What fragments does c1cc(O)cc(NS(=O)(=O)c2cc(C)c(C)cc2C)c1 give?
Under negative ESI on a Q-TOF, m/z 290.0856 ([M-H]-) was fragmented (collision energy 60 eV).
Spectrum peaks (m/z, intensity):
+++ above 30% of base peak: 107.0380 [C6H5NO-] 108.0460 [C6H6NO-]. ++ 5-30%: 63.9634 [O2S-] 137.0429 [C8H9S-] 158.0981 165.0381 [C9H9OS-]. + below 5%: 94.0322 118.0308 135.0270 [C8H7S-] 135.0816 153.0379 [C8H9OS-].
CCS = 168.0
